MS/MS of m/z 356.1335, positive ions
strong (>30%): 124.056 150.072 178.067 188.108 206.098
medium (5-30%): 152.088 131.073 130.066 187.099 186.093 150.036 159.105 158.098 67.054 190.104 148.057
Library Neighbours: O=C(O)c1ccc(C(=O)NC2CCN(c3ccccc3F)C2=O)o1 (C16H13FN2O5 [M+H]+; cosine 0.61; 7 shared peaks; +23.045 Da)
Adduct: [M+H]+
Candidate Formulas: C18H18FN5S (-1.3 ppm), C17H22FNO4S (+2.4 ppm), C14H20F3NO6 (+5.5 ppm), C12H17N7O6 (+6.2 ppm); 75 CHNOPSFCl formulas within 10 ppm
Formula: C17H22FNO4S
Fragments: 206.098 C12H13FNO+, 188.108 C12H14NO+, 178.067 C10H9FNO+, 150.072 C9H9FN+, 124.056 C7H7FN+
Smiles: CC(C(=O)N1CCCc2cccc(F)c21)S(=O)(=O)C1CCOCC1
Instrument: Bruker timsTOF Pro 2
Collision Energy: 60 eV
Ccs: 173.2
